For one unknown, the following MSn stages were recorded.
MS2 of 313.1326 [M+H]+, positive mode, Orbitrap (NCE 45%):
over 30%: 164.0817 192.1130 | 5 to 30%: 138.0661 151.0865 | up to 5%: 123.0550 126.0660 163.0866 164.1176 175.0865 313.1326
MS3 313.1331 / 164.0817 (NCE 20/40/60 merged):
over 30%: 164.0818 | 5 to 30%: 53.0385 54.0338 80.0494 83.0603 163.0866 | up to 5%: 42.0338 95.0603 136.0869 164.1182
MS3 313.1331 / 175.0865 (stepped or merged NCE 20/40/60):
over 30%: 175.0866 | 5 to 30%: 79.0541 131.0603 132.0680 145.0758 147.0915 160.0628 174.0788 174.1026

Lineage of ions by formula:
C13H21N4O3S+, minus C5H11NO2S gives C8H10N3O+
C13H21N4O3S+, minus C3H10N2O2S gives C10H11N2O+
FORMULA: C13H20N4O3S
SMILES: Cn1ccnc(N2CCCC(NS(=O)(=O)C3CC3)C2)c1=O
